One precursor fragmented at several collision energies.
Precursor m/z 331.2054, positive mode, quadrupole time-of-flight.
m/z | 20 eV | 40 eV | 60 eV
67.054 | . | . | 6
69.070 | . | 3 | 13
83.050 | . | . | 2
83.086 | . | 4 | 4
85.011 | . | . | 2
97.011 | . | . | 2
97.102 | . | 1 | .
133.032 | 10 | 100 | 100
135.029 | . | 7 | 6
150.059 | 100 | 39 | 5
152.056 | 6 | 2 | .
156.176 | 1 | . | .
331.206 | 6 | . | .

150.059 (C5H12NO2S+) dominates at low energy and 133.032 (C5H9O2S+) at high energy.
Ion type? [M+H]+
Provide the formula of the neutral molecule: C16H30N2O3S
Write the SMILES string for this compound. C1CS(=O)(=O)CC1CNC(=O)NC(C)CCC1CCCCC1
Q: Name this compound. 1-(4-cyclohexylbutan-2-yl)-3-[(1,1-dioxo-1lambda6-thiolan-3-yl)methyl]urea
